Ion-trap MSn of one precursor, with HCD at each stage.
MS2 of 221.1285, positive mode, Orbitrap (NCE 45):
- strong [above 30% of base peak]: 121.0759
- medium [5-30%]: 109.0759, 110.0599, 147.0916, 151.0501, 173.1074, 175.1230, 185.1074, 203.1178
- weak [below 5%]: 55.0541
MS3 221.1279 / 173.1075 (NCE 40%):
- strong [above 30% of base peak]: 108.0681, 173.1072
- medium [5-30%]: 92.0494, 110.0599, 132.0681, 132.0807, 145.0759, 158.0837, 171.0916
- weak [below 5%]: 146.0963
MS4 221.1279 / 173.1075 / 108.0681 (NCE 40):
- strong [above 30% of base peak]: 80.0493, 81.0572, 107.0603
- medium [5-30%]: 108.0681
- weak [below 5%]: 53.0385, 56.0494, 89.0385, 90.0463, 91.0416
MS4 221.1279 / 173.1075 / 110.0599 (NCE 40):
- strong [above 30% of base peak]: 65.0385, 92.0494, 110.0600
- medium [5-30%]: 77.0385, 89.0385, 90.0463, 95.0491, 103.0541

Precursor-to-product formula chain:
C12H17N2O2+, minus CH4O2 gives C11H13N2+, minus C5H5 gives C6H8N2+
- Which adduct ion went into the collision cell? [M+H]+
- Neutral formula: C12H16N2O2
- SMILES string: Cc1ccc(N2CCC(C(=O)O)CC2)nc1
